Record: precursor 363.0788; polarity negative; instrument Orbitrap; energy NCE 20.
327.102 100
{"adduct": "[M+Cl]-", "candidate_formulas": "C17H17ClN4O (+0.9 ppm), C11H18F6O4 (-4.7 ppm), C12H17ClF4N4 (+4.9 ppm); 34 CHNOPSFCl formulas within 5 ppm", "formula": "C17H17ClN4O", "rdbe": "11", "smiles": "O=C(c1cc2cc(Cl)ccc2[nH]1)N1CCCCC1c1ncc[nH]1"}
